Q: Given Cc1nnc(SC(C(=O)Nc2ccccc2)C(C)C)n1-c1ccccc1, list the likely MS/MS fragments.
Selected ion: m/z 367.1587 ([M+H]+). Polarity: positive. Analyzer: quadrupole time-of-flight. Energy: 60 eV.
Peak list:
77.0386 42 C6H5+
92.0497 35 C6H6N+
93.0573 25 C6H7N+
109.0110 17
117.0451 12
118.0528 10
118.0657 21 C8H8N+
119.0643 7
120.0451 8 C7H6NO+
133.0771 15
134.0870 8
136.0219 9 C7H6NS+
149.0173 14 C7H5N2S+
190.0443 100 C9H8N3S+
192.0598 80 C9H10N3S+
246.1059 9 C13H16N3S+
Collision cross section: 191.1
